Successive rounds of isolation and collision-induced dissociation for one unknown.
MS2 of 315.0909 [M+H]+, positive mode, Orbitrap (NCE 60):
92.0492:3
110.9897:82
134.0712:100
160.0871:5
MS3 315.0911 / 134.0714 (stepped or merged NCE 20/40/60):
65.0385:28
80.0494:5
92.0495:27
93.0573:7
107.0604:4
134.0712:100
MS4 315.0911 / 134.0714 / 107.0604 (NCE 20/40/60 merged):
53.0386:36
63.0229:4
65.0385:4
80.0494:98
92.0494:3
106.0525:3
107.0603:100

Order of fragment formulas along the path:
C15H15N4O2S+, minus C8H7NO2S gives C7H8N3+, minus CHN gives C6H7N2+
Question: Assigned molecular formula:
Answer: C15H14N4O2S
Question: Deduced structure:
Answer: CC(NC(=O)c1ccsc1)C(=O)Nc1nc2ccccc2[nH]1
Question: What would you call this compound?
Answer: N-(1H-1,3-BENZODIAZOL-2-YL)-2-[(THIOPHEN-3-YL)FORMAMIDO]PROPANAMIDE
